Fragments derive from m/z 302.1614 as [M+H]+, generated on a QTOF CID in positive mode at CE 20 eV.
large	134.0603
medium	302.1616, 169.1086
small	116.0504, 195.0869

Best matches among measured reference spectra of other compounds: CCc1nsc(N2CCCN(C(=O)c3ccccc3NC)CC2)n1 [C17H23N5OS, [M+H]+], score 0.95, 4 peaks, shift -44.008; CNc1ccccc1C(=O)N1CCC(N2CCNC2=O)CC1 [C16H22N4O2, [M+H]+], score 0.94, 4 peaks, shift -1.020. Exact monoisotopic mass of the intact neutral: 301.1539. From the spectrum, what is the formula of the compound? C15H19N5O2. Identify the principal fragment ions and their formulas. 169.1086 C7H13N4O+; 134.0603 C8H8NO+. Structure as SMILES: CNc1ccccc1C(=O)N1CCCC(c2nc(=O)[nH][nH]2)C1. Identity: 5-{1-[2-(methylamino)benzoyl]piperidin-3-yl}-2,3-dihydro-1H-1,2,4-triazol-3-one.
